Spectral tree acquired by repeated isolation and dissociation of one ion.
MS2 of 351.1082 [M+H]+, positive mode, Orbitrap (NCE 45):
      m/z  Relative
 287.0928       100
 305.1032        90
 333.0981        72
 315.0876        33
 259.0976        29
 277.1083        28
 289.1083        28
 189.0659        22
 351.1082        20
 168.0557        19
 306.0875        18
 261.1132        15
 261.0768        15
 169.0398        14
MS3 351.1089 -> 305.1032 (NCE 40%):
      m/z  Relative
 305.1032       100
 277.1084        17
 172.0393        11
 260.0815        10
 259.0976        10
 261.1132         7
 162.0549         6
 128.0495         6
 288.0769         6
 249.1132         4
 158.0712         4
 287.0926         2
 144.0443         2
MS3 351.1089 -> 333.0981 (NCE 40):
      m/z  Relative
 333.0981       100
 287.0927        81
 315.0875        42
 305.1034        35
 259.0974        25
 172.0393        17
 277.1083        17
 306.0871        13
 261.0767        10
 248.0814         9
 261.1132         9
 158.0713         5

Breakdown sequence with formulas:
C18H15N4O4+ -(CH2O2)-> C17H13N4O2+
C18H15N4O4+ -(H2O)-> C18H13N4O3+
Question: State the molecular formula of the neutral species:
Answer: C18H14N4O4
Question: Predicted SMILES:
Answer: O=C(O)c1cccc(Nc2ccnc(Nc3ccccc3C(=O)O)n2)c1
